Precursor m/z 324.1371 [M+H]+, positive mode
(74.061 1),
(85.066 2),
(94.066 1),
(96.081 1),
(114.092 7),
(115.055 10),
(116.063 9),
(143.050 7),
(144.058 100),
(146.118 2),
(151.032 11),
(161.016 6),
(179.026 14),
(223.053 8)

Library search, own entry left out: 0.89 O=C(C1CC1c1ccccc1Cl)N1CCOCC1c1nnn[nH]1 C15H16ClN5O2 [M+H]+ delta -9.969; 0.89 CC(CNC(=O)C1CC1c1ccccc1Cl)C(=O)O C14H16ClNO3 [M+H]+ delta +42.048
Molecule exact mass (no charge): 323.1288
Deduce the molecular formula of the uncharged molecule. C17H22ClNO3
functional_groups: amide, methoxy, benzene ring, morpholine, aryl chloride
Report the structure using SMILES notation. COCC1(C)CN(C(=O)C2CC2c2cccc(Cl)c2)CCO1
MS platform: Bruker timsTOF Pro 2
Energy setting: 40 eV
CCS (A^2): 174.5
